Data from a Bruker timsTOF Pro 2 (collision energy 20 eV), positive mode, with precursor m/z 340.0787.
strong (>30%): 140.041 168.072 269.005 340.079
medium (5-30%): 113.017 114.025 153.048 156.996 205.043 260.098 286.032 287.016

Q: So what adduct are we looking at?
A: [M+H]+
Q: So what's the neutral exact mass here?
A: 339.0711
Q: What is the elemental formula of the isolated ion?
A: C14H18N3O3S2+
Q: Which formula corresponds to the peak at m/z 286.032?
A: C10H12N3O3S2+
Q: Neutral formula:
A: C14H17N3O3S2
Q: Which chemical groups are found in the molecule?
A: sulfonamide, benzene ring
Q: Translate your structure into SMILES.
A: Cc1nnc(COc2ccc(S(=O)(=O)NCC3CC3)cc2)s1
